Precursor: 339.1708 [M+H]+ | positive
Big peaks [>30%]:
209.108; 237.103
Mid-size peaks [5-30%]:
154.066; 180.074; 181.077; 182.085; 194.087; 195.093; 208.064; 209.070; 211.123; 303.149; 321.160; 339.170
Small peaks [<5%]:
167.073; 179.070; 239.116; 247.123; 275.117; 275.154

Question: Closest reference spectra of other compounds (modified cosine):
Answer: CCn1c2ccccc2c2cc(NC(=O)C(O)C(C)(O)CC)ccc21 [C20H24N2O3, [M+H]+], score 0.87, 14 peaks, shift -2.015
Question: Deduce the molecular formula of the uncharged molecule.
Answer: C20H22N2O3
Question: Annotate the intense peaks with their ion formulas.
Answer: 303.149 C20H19N2O+; 237.103 C15H13N2O+; 211.123 C14H15N2+; 209.108 C14H13N2+; 181.077 C12H9N2+
Question: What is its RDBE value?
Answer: 11
Question: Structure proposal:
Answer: c1ccc2c(c1)c1cc(NC(=O)C(O)C3(O)CCC3)ccc1n2CC
Question: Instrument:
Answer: Bruker timsTOF Pro 2
Question: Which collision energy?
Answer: stepped 20/40/60 eV
Question: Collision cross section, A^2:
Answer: 188.4
